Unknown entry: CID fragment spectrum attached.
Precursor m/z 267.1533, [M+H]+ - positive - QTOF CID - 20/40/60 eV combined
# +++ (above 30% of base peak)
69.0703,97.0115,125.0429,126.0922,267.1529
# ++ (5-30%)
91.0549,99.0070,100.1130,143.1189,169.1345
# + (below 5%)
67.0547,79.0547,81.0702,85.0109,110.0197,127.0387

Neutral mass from [M+H]+: 267.1533 - 1.0073 = 266.1460 Da.
Against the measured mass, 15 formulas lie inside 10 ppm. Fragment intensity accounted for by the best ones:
C11H23FN2O2S -1.5 ppm, 53%
C14H22N2OS +2.8 ppm, 98%
C11H20F2N2O3 +6.9 ppm, 53%
C7H19FN8S +8.6 ppm, 72%
In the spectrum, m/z 126.0922 is attributed to C7H12NO+ from C14H22N2OS, which C7H19FN8S cannot reproduce.
Scoring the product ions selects C14H22N2OS (mass error +2.8 ppm, RDBE 5).
Observed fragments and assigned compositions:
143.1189 C7H15N2O+, loss of C7H8S
126.0922 C7H12NO+, loss of C7H11NS
125.0429 C7H9S+, loss of C7H14N2O
97.0115 C5H5S+, loss of C9H18N2O
69.0703 C5H9+, loss of C9H14N2OS
Which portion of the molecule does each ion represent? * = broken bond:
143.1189 *NC(=O)N(C)CC1CCC1
126.0922 *C(=O)N(C)CC1CCC1
125.0429 *C(C)Cc1ccsc1
97.0115 *Cc1ccsc1
Here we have 3-(cyclobutylmethyl)-3-methyl-1-[1-(thiophen-3-yl)propan-2-yl]urea, C14H22N2OS, whose SMILES is CC(Cc1ccsc1)NC(=O)N(C)CC1CCC1.
